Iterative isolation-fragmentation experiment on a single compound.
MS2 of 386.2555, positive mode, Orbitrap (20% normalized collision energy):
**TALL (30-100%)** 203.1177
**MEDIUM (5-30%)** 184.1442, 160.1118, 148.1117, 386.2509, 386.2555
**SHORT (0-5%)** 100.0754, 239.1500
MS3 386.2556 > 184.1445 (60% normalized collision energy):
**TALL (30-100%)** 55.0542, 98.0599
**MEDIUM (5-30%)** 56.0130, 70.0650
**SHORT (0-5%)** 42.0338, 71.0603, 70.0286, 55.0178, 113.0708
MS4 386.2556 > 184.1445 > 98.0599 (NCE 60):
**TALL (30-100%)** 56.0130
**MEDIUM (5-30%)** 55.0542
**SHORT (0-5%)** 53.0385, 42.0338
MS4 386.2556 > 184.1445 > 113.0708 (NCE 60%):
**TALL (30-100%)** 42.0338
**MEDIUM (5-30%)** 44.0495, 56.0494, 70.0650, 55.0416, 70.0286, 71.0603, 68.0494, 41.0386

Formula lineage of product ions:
C21H32N5O2+ -(C12H14N2O)-> C9H18N3O+ -(C4H10N2)-> C5H8NO+
C21H32N5O2+ -(C12H14N2O)-> C9H18N3O+ -(C4H9N)-> C5H9N2O+
{"adduct": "[M+H]+", "formula": "C21H31N5O2", "smiles": "C1CCN(c2ccccc2CNC(=O)N2CCN(C(=O)N3CCCC3)CC2)C1"}
